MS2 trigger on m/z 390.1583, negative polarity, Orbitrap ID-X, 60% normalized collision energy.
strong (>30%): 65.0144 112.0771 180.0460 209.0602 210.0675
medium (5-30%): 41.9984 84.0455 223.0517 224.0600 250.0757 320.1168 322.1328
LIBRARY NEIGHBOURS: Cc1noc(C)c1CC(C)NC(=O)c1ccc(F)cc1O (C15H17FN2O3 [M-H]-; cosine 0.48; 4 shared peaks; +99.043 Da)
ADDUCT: [M-H]-
CANDIDATE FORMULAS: C21H21N5O3 (+2.9 ppm), C15H28F3NO5S (+4.0 ppm), C10H29N7O5S2 (-4.0 ppm); 50 CHNOPSFCl formulas within 5 ppm
FORMULA: C21H21N5O3
FRAGMENTS: 322.1328 C17H16N5O2-; 210.0675 C12H8N3O-; 112.0771 C6H10NO-
SMILES: O=C(c1cc2nc(-c3ccccc3)cc(=O)n2[nH]1)N1CCN(C(=O)C2CC2)CC1
